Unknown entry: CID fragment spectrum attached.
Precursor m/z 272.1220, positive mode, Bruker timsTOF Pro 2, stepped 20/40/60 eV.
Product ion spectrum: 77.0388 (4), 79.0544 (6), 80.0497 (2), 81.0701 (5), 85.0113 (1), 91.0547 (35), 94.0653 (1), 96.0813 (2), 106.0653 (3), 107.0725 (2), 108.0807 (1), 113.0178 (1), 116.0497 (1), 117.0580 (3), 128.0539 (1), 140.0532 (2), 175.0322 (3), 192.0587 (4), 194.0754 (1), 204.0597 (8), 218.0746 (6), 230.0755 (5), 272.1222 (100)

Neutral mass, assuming [M+H-NH3]+: 272.1220 + 16.0193 = 288.1413 Da.
19 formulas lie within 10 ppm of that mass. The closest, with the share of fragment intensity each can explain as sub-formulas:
C15H20N4S +1.4 ppm, 100%
C14H22ClFN2O +2.8 ppm, 95%
C13H22FN2O2P +3.4 ppm, 96%
C12H18F2N4O2 +5.2 ppm, 99%
C17H21ClN2 +6.8 ppm, 95%
Candidate C15H20N4S preferred (+1.4 ppm, RDBE 8); candidates such as C12H18F2N4O2 achieve the same coverage only with more heteroatom kinds.
Assign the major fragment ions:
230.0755 C12H12N3S+, loss of C3H6
218.0746 C11H12N3S+, loss of C4H6
204.0597 C10H10N3S+, loss of C5H8
91.0547 C7H7+, loss of C8H11N3S; benzyl/tropylium
81.0701 C6H9+, loss of C9H9N3S
79.0544 C6H7+, loss of C9H11N3S
77.0388 C6H5+, loss of C9H13N3S; phenyl
Fragments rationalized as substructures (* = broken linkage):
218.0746 *C(C)N(*)c1nnc(Cc2ccccc2)s1
204.0597 *CN(*)c1nnc(Cc2ccccc2)s1
91.0547 *Cc1ccccc1
79.0544 *c1ccccc1
Match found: C15H20N4S / CC1CC(CN)CN1c1nnc(Cc2ccccc2)s1
